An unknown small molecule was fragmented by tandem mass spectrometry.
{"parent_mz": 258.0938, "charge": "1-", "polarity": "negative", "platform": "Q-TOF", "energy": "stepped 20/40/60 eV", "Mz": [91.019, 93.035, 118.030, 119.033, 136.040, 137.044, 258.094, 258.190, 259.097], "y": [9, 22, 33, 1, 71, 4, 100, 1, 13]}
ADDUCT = [M-H]-
FORMULA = C15H14FNO2
SMILES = c1cc(CCNC(=O)c2ccccc2O)ccc1F
